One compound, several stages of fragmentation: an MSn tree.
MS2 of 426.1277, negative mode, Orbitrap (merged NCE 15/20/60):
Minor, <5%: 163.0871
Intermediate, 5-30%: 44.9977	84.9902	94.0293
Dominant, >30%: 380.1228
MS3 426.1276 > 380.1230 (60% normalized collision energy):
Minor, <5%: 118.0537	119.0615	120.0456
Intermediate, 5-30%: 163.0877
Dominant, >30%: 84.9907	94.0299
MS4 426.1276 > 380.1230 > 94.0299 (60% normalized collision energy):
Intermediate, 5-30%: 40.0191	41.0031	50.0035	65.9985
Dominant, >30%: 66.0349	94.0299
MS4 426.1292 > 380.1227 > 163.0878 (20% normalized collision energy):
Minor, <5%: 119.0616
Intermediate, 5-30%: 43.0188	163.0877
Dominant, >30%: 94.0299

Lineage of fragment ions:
C19H19F3N3O5- -(CH2O2)-> C18H17F3N3O3- -(C9H6F3NO2)-> C9H11N2O-
What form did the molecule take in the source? [M+HCOO]-
Which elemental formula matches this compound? C18H18F3N3O3
Structure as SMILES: C1COCCN1c1cncc(C(=O)NCc2ccc(OC(F)(F)F)cc2)c1
